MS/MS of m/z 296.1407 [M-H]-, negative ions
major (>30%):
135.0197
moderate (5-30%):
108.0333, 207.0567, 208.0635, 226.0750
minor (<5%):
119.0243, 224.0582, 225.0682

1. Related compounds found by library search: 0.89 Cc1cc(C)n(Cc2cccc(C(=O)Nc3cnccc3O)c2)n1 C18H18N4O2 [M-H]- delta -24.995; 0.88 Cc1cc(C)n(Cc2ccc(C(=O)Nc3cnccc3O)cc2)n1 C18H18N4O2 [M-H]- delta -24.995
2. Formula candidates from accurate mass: C17H19N3O2 (+0.8 ppm), C11H25Cl2N5 (-2.4 ppm), C9H23N5O4S (+3.0 ppm); 23 CHNOPSFCl formulas within 10 ppm
3. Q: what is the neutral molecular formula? C17H19N3O2
4. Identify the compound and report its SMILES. O=C(Nc1cnccc1O)c1cccc(CN2CCCC2)c1
5. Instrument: Bruker timsTOF Pro 2
6. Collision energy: 60 eV
7. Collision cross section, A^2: 242.2
